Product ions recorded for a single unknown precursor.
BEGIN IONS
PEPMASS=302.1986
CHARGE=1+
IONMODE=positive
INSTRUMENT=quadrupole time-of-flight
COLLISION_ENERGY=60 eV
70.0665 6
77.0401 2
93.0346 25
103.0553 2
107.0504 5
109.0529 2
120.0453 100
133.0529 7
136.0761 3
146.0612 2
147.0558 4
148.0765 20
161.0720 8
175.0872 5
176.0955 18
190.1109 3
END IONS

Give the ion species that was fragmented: [M+H]+
What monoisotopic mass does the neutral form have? 301.1903
Which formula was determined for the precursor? C16H24N5O+
Q: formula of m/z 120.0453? C7H6NO+
Proposed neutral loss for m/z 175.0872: C6H13N3
Diagnostic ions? 77.0401 = phenyl
Empirical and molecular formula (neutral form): C16H23N5O
Predicted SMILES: CCc1nnc(CN2CCN(c3ccc(O)cc3)CC2)n1C
